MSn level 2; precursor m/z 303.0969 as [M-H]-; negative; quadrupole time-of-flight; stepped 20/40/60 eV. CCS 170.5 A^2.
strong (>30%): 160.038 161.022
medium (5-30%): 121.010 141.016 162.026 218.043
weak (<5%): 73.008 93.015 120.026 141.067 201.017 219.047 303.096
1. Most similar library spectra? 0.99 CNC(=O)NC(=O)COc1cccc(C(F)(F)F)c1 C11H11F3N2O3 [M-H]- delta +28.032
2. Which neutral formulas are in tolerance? C15H19ClF2O2 (0.0 ppm), C8H21N2O8P (+2.1 ppm), C13H15F3N2O3 (+2.3 ppm), C11H15ClF2N6 (+8.9 ppm); 47 CHNOPSFCl formulas within 10 ppm
3. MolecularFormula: C13H15F3N2O3
4. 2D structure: FC(F)(F)c1cccc(OCC(=O)NC(=O)NCCC)c1
